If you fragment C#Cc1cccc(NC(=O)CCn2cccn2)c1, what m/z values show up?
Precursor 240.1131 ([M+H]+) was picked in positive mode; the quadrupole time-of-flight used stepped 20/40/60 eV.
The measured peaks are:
| m/z | rel. int. | ion |
|---|---|---|
| 69.0447 | 15 | C3H5N2+ |
| 91.0545 | 18 |  |
| 101.0387 | 16 | C8H5+ |
| 118.0656 | 36 | C8H8N+ |
| 123.0554 | 56 | C6H7N2O+ |
| 130.0656 | 15 | C9H8N+ |
| 154.0656 | 13 | C11H8N+ |
| 172.0761 | 100 | C11H10NO+ |
CCS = 157.2
